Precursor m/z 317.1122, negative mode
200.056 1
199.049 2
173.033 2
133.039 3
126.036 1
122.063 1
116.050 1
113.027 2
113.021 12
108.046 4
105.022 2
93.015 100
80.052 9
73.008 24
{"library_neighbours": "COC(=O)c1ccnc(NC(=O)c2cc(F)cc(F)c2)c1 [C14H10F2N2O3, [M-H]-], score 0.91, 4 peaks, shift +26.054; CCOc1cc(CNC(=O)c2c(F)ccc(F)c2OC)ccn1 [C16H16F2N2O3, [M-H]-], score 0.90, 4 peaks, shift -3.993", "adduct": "[M-H]-", "formula": "C17H16F2N2O2", "rdbe": "10", "smiles": "Cn1ccc(C(=O)NC(c2cc(F)ccc2F)C2CC2)cc1=O", "instrument": "Bruker timsTOF Pro 2", "collision_energy": "60 eV", "ccs": "177.3"}
